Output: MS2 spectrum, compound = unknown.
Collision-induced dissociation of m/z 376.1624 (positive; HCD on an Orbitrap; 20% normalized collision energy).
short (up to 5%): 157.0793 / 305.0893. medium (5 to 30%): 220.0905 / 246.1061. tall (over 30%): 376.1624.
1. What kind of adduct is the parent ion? [M+H]+
2. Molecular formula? C18H25N5S2
3. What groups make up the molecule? aniline nitrogen; thioether; piperazine; thiophene; pyrimidine
4. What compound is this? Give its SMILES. S1C(N2CCN(c3ncnc4sc(C(C)C)cc34)CC2)=NCC1(C)C
5. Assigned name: MI-3
